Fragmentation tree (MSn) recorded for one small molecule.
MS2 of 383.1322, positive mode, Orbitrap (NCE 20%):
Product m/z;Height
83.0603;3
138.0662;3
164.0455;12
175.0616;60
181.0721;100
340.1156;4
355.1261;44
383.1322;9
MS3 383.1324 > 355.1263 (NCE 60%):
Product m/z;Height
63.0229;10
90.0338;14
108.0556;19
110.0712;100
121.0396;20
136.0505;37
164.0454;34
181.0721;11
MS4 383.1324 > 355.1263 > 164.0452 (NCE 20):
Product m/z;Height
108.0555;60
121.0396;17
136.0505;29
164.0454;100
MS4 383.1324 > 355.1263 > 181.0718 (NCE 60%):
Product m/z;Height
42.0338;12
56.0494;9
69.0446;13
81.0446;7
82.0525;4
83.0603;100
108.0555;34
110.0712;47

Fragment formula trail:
C15H15N10O3+ -(N2)-> C15H15N8O3+ -(C8H9N5O)-> C7H6N3O2+
C15H15N10O3+ -(N2)-> C15H15N8O3+ -(C8H6N4O)-> C7H9N4O2+
Which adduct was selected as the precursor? [M+H]+. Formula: C15H14N10O3. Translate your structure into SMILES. Cn1ccnc1C1(CNC(=O)c2ccc(-c3nn[nH]n3)cn2)NC(=O)NC1=O.
